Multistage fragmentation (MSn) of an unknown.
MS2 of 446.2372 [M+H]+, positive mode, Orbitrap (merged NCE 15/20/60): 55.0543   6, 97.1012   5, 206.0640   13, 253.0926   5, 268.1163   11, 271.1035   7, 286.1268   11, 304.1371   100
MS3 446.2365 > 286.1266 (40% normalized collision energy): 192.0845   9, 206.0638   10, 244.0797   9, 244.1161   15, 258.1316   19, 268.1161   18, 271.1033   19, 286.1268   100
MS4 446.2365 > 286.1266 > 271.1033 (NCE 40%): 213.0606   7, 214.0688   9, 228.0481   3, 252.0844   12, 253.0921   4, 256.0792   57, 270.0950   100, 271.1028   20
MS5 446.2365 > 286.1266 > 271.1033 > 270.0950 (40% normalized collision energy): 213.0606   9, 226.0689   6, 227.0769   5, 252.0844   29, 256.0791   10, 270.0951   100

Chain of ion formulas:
C25H36NO4S+ -(C8H16O3)-> C17H20NOS+ -(CH3)-> C16H17NOS+ -(H)-> C16H16NOS+
{"formula": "C25H35NO4S", "name": "Lomibuvir", "smiles": "CC(C)(C)C#Cc1cc(N(C(=O)C2CCC(C)CC2)C2CCC(O)CC2)c(C(=O)O)s1"}
